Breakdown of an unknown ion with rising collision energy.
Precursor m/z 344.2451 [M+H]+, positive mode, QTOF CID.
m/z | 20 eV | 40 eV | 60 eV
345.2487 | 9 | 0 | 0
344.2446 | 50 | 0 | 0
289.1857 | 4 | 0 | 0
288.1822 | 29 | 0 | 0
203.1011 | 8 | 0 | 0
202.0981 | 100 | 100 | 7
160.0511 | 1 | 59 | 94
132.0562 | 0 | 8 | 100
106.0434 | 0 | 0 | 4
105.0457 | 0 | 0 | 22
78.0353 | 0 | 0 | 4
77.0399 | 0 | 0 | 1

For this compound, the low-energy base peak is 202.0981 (C11H12N3O+) and the high-energy base peak is 132.0562 (C7H6N3+).
Formula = C19H29N5O
Smiles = Cc1nc2c(cnn2C(C)C)cc1C(=O)N1CCN(C(C)(C)C)CC1
